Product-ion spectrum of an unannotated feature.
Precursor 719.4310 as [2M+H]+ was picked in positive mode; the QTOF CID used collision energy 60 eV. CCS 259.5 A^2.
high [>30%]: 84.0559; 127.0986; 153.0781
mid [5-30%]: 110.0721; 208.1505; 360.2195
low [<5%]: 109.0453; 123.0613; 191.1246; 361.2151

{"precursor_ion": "C38H53F2N10O2+", "formula": "C19H26FN5O", "rdbe": "9", "name": "1-{[1-(3-fluorophenyl)cyclohexyl]methyl}-3-[1-(4-methyl-4H-1,2,4-triazol-3-yl)ethyl]urea", "smiles": "CC(NC(=O)NCC1(c2cccc(F)c2)CCCCC1)c1nncn1C"}
